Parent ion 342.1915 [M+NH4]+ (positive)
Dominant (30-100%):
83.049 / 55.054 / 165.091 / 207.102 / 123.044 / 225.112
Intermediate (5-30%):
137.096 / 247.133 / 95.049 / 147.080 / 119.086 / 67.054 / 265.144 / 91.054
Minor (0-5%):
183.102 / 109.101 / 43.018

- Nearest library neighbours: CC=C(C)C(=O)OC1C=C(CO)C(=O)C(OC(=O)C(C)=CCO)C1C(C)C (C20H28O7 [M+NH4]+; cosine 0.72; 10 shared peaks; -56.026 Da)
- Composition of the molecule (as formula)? C17H24O6
- Class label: Monoterpenoids
- Biosynthetic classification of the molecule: Terpenoids > Sesquiterpenoids > Germacrane sesquiterpenoids
- What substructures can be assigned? ester; ketone; alcohol
- Inferred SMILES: CC=C(C)C(=O)OC1C=C(CO)C(=O)C(OC(C)=O)C1C(C)C
- Instrument: Orbitrap ID-X
- CE: stepped or merged NCE 20/30/60
